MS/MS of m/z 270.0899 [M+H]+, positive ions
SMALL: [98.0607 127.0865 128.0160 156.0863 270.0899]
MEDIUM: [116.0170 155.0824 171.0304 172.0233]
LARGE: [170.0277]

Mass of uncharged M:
269.0834
Candidate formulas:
C6H16ClN7OS (+0.2 ppm), C11H15N3O3S (-2.9 ppm), C8H16FN3O4S (-7.2 ppm); 26 CHNOPSFCl formulas within 10 ppm
Which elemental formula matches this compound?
C11H15N3O3S
Determine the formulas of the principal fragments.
170.0277 C7H8NO2S+; 155.0824 C7H11N2O2+; 116.0170 C4H6NOS+
What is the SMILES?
Cc1csc(=O)n1CCC(=O)N1CCNC(=O)C1
Name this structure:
4-[3-(4-methyl-2-oxo-2,3-dihydro-1,3-thiazol-3-yl)propanoyl]piperazin-2-one
MS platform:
Bruker timsTOF Pro 2
Energy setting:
20 eV
Collision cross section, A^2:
160.6
